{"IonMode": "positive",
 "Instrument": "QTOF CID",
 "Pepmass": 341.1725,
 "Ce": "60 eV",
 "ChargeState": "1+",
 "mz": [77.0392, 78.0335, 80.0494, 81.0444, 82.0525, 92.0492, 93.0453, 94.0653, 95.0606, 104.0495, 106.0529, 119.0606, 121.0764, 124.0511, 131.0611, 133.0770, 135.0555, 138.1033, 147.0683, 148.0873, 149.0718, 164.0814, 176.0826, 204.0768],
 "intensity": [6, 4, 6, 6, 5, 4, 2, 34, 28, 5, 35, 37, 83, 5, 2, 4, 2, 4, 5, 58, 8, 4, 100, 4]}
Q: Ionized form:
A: [M+H]+
Q: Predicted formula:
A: C17H20N6O2
Q: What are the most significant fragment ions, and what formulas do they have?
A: 176.0826 C9H10N3O+; 148.0873 C8H10N3+; 121.0764 C7H9N2+; 119.0606 C7H7N2+; 106.0529 C6H6N2+
Q: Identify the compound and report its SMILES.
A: C(=O)(Cc1c(C)nc2cc(=O)[nH]n2c1C)NC1CC(c2ncc[nH]2)C1
